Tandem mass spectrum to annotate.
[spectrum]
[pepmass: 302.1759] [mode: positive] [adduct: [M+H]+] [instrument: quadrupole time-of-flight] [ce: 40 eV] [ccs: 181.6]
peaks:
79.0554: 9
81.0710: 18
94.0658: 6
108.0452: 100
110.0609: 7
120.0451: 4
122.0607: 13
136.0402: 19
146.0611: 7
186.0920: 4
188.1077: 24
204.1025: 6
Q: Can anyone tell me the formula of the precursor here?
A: C18H24NO3+
Q: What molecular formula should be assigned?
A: C18H23NO3
Q: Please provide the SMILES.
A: O=C(Nc1ccc(OC2CCCCC2O)cc1)C1CC=CC1
